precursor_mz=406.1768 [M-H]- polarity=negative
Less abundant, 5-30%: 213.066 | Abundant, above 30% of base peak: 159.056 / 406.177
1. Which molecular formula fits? C23H25N3O4
2. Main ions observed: 213.066 C12H9N2O2-, 159.056 C9H7N2O-
3. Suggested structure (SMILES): c12cc(OCC)c(NC(=O)CCn3cnc4c(C)cccc4c3=O)cc1OC(C)C2
4. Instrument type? Bruker timsTOF Pro 2
5. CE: 20 eV
6. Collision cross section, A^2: 204.3
